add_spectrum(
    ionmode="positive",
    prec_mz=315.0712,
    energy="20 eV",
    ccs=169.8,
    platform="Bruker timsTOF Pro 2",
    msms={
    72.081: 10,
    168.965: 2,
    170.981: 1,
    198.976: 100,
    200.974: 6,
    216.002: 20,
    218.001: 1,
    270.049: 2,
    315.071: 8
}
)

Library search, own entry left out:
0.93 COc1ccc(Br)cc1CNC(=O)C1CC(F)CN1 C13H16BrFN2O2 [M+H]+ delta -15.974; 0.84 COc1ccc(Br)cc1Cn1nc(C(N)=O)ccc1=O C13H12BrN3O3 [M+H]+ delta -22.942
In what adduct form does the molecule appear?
[M+H]+
Elemental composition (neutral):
C13H19BrN2O2
Q: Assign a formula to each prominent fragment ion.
216.002 C8H11BrNO+; 198.976 C8H8BrO+; 72.081 C4H10N+
Name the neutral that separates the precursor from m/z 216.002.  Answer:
C5H9NO
Please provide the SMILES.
Brc1ccc(OC)c(CNC(=O)C(N)C(C)C)c1
